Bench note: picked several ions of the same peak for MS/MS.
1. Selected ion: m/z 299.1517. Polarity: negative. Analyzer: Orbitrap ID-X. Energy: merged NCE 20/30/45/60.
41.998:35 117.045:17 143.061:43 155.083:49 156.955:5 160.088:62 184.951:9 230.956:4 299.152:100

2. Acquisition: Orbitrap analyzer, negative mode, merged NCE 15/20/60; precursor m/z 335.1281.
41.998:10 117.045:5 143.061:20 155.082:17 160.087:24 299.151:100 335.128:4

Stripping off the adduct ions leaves 300.1590 from 299.1517 as [M-H]-, 300.1587 from 335.1281 as [M+Cl]-.
Question: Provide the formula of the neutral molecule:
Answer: C16H20N4O2
Question: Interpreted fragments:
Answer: from the [M+Cl]- precursor, 299.151 C16H19N4O2-; 160.087 C9H10N3-; 155.082 C7H11N2O2-; 143.061 C9H7N2-; 41.998 CNO-
Question: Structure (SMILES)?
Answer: CC(NC(=O)C1CCN(C)C(=O)C1)c1nc2ccccc2[nH]1
